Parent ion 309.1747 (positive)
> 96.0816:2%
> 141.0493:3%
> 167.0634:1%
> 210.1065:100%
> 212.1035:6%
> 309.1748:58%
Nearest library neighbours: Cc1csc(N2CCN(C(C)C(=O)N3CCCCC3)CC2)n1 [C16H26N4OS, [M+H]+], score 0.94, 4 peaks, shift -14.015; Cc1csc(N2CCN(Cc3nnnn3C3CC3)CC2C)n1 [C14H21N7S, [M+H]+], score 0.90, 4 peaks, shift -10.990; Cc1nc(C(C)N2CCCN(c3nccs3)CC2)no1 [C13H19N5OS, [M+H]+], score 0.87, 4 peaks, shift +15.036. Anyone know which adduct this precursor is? [M+H]+. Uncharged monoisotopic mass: 308.1671. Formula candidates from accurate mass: C15H24N4OS (+1.1 ppm), C10H19F3N8 (-3.4 ppm), C13H29N2O2PS (-4.3 ppm), C16H25N2O2P (+6.7 ppm), C15H21FN4O2 (+8.3 ppm); 22 CHNOPSFCl formulas within 10 ppm. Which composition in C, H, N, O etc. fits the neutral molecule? C15H24N4OS. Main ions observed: 210.1065 C10H16N3S+. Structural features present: amide; tertiary amine; piperazine; pyrrolidine; thiazole. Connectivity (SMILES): Cc1csc(N2CCN(C(C)C(=O)N3CCCC3)CC2)n1. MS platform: Bruker timsTOF Pro 2. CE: 20 eV. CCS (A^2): 175.2.
